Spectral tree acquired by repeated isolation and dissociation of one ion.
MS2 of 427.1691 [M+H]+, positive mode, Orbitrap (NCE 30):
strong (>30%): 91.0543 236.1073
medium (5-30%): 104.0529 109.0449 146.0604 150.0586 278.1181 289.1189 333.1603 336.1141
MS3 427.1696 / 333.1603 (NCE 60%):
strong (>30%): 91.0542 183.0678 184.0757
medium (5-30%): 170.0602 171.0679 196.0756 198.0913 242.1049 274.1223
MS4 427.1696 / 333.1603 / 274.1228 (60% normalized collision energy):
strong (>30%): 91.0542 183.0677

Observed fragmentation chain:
C23H27N2O4S+, minus C2H6O2S gives C21H21N2O2+, minus C2H5NO gives C19H16NO+
- Deduce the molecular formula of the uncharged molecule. C23H26N2O4S
- Structure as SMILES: CSCCC(NC(=O)CCn1ccc2ccc(OCc3ccccc3)cc21)C(=O)O
